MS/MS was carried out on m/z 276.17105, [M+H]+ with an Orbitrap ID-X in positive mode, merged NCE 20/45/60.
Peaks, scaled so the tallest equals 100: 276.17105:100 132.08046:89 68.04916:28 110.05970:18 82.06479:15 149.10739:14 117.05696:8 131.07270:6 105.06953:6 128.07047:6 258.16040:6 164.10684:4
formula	C15H21N3O2
smiles	O=C(CC1CNCC1O)NCc1cncc2c1CCC2
